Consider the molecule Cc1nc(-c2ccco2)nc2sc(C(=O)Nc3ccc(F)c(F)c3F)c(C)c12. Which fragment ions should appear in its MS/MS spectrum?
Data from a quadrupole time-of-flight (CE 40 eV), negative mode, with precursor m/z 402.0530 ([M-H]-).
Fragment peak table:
Dominant, above 30% of base peak	229.044 [C12H9N2OS-]
Intermediate, 5-30%	172.001 [C7HF3NO-] 201.049 382.048 [C19H10F2N3O2S-]
Minor, below 5%	154.011 [C7H2F2NO-] 167.061 186.026 [C10H6N2S-] 199.033 [C11H7N2S-] 200.042 227.028 [C12H7N2OS-] 240.024 253.031 362.040 [C19H9FN3O2S-]
